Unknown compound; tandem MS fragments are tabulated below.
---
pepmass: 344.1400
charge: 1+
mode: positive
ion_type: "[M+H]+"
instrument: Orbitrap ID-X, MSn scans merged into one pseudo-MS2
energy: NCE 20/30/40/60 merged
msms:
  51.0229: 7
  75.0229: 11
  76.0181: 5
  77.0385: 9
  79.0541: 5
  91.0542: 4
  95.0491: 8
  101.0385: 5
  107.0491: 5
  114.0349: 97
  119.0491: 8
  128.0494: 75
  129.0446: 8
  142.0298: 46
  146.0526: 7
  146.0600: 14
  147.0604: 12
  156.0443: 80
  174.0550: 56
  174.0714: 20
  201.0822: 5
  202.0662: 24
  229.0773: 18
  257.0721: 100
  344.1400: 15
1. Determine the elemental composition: C18H18FN3O3
2. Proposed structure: Cc1ccc(NC(=O)c2ccc(F)cn2)cc1C(=O)N1CCOCC1
